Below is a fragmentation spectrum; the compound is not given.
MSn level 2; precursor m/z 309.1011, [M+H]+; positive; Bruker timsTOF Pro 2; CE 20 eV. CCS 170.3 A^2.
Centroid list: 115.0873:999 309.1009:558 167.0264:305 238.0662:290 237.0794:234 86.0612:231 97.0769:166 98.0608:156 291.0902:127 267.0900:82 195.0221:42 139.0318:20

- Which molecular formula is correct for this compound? C15H17ClN2O3
- Any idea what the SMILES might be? O=C1CCN(C(=O)C2COc3ccc(Cl)cc3C2)CCN1
